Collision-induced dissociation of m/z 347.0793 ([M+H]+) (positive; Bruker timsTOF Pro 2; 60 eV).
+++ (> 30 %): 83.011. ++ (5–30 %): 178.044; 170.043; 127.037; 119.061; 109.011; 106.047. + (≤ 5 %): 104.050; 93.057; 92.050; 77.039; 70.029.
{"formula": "C13H13F3N4O2S", "smiles": "S(CCNC(=O)OCC(F)(F)F)c1ncn(-c2ccccc2)n1"}
